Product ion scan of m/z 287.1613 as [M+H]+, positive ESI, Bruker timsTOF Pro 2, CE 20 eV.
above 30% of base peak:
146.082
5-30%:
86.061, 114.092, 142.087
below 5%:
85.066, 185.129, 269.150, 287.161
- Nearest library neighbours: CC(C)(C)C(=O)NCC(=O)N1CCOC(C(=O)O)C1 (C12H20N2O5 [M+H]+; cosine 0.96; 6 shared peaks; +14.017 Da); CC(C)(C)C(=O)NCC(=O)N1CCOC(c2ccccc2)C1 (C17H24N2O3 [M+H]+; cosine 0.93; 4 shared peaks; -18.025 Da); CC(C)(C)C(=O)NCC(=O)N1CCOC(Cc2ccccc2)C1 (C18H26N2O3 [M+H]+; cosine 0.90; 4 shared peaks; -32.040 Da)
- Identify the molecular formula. C13H22N2O5
- Precursor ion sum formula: C13H23N2O5+
- Annotated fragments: 185.129 C9H17N2O2+, 146.082 C6H12NO3+, 142.087 C7H12NO2+, 114.092 C6H12NO+, 86.061 C4H8NO+
- Number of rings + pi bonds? 4
- Annotated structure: CC(C)(C)C(=O)NCC(=O)N1CCOCC1CC(=O)O
